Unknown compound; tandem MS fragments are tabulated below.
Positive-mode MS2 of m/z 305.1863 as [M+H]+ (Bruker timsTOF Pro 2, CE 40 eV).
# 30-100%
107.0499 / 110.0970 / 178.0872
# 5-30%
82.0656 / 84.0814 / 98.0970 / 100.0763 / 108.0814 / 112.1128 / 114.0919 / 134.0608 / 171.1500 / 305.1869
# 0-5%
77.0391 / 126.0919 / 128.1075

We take [M+H]+, so the intact neutral weighs 305.1863 - 1.0073 = 304.1790 Da.
16 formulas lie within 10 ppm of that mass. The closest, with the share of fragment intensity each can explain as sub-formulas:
C17H24N2O3 +1.1 ppm, 100%
C10H24N8OS -1.2 ppm, 84%
C11H25N6O2P +4.5 ppm, 84%
C10H21FN8O2 +6.2 ppm, 84%
C13H20N8O +9.9 ppm, 86%
Anyone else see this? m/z 178.0872 fits C10H12NO2+ from C17H24N2O3 but nothing from C13H20N8O.
Scoring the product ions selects C17H24N2O3 (mass error +1.1 ppm, RDBE 7).
Main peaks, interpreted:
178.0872 C10H12NO2+, loss of C7H13NO
171.1500 C9H19N2O+, loss of C8H6O2
114.0919 C6H12NO+, loss of C11H13NO2
110.0970 C7H12N+, loss of C10H13NO3
107.0499 C7H7O+, loss of C10H18N2O2
Substructures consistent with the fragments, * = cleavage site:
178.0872 *CCN(*)C(=O)Cc1cccc(O)c1
171.1500 *N1CCOC2CCN(CC)CC21
110.0970 *C1CCN(CC)CC1*
107.0499 *Cc1cccc(O)c1
Final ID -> CCN1CCC2OCCN(C(=O)Cc3cccc(O)c3)C2C1 | C17H24N2O3
